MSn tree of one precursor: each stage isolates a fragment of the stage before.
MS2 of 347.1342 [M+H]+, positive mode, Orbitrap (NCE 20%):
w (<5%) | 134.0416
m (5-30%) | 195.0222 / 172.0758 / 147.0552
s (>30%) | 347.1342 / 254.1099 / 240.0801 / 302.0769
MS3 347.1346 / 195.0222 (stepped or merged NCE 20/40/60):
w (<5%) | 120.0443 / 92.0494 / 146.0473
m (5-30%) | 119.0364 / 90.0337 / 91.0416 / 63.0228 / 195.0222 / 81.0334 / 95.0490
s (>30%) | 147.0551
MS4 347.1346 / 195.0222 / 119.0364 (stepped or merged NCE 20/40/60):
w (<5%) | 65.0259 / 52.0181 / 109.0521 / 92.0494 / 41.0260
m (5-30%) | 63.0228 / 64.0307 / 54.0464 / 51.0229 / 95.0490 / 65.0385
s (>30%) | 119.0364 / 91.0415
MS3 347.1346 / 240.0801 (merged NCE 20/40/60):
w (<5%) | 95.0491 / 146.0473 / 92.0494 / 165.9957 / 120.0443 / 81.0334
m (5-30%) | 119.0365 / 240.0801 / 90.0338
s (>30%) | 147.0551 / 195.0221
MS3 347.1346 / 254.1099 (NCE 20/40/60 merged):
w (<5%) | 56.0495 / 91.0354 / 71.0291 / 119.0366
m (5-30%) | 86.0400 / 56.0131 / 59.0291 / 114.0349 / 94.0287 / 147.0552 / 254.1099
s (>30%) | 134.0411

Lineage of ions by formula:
C14H21F2N4O2S+, minus C6H14F2N2 gives C8H7N2O2S+, minus CH2NOS gives C7H5NO+
C14H21F2N4O2S+, minus C4H7F2N gives C10H14N3O2S+
formula	C14H20F2N4O2S
smiles	CN=S(=O)(c1ccc(NC(=O)N2CCC(F)(F)C2)cc1)N(C)C
